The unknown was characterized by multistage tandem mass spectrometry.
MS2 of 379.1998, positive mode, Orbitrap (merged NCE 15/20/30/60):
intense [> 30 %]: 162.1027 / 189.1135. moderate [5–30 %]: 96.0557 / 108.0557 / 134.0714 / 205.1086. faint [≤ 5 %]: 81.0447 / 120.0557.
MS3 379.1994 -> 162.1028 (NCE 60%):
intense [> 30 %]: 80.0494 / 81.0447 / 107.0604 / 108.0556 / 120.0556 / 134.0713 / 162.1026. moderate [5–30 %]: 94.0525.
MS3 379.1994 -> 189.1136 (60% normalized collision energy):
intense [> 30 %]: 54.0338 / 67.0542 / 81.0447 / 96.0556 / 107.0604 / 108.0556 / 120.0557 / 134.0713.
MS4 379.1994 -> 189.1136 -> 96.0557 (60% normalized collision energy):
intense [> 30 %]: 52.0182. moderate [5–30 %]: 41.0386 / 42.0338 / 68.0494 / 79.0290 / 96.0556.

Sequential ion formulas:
C19H23N8O+ -(C10H11N5O)-> C9H12N3+
C19H23N8O+ -(C9H10N4O)-> C10H13N4+ -(C6H7N)-> C4H6N3+
adduct: [M+H]+
formula: C19H22N8O
smiles: Cc1ccc(-c2nnn(CC(=O)NC3CCCN(c4cccnn4)C3)n2)cc1
